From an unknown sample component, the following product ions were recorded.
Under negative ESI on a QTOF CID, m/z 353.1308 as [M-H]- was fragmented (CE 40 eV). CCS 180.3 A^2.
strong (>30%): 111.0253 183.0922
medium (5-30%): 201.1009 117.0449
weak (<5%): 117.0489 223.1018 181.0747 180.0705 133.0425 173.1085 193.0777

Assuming [M-H]-, what neutral mass results? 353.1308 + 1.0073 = 354.1381 Da.
75 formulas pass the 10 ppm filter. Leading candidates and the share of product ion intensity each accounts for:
C20H19FN2O3 +0.3 ppm, 100%
C10H17F3N8O3 +1.4 ppm, 100%
C17H20F2N2O4 -2.9 ppm, 100%
C13H16F2N8O2 +4.7 ppm, 100%
Both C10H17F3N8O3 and C20H19FN2O3 rationalize the MS/MS pattern to the same extent, and the correct formula is C20H19FN2O3 (+0.3 ppm, RDBE 12).
Fragment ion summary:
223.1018 C12H14FNO2-, loss of C8H4NO
183.0922 C12H11N2-, loss of C8H7FO3
117.0449 C7H5N2-, loss of C13H13FO3
111.0253 C6H4FO-, loss of C14H14N2O2
Identified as O=C(COc1ccccc1F)N1c2ccccc2NC(=O)C12CCCC2 (molecular formula C20H19FN2O3).
